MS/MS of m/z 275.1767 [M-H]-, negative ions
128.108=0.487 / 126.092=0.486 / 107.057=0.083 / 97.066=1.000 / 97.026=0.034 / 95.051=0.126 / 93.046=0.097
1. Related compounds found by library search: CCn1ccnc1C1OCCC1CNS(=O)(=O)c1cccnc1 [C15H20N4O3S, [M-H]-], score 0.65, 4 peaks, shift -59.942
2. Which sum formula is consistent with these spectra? C16H24N2O2
3. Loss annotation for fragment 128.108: C9H9NO
4. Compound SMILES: CC(NC(=O)NCC1CCCCC1O)c1ccccc1
5. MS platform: Bruker timsTOF Pro 2
6. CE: 40 eV
7. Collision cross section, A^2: 170.5
